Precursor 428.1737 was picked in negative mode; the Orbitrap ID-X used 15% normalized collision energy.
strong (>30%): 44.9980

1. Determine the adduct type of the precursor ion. [M+HCOO]-
2. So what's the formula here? C20H22FN5O2
3. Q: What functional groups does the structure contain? amide, benzene ring, pyrazole, aryl fluoride
4. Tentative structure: c1ccc(-n2ncc(C(=O)N(C)CCCC(=O)NC)c2-n2cccc2)c(F)c1
